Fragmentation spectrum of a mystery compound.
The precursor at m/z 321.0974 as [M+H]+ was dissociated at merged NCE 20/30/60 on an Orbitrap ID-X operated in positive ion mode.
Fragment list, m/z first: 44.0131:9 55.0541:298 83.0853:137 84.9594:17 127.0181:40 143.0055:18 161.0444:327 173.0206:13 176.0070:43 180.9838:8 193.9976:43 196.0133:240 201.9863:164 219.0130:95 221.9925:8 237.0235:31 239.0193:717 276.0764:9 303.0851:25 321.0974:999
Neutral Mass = 320.0903
Precursor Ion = C14H17ClF3N2O+
Fragments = 239.0193 C8H7ClF3N2O+; 201.9863 C8H3ClF2NO+; 196.0133 C7H6ClF3N+; 161.0444 C7H6F3N+; 55.0541 C4H7+
Formula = C14H16ClF3N2O
Rdbe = 6
Groups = urea, benzene ring, trifluoromethyl, aryl chloride
Smiles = O=C(Nc1ccc(Cl)c(C(F)(F)F)c1)NC1CCCCC1
